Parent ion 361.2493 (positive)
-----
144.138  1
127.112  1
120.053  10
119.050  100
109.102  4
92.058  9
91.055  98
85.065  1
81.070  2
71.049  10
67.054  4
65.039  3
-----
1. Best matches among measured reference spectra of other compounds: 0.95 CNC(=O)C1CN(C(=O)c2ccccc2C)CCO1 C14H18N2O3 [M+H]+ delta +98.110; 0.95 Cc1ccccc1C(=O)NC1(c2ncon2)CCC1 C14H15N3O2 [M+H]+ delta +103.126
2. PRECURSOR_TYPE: [M+H]+
3. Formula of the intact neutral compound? C21H32N2O3
4. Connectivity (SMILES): Cc1ccccc1C(=O)NC(C(=O)NC(C)CCC1CCCO1)C(C)C
5. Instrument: Bruker timsTOF Pro 2
6. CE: 60 eV
7. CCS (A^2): 190.9
